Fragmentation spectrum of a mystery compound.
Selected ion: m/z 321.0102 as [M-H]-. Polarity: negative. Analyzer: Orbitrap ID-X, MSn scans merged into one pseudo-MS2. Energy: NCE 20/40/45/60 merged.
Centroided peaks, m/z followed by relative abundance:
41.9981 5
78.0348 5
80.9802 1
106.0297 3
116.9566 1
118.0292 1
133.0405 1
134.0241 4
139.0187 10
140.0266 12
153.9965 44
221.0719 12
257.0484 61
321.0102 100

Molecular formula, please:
C14H11ClN2O3S
Elucidated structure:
Cc1ccc(N2C(=O)Nc3ccccc3S2(=O)=O)cc1Cl
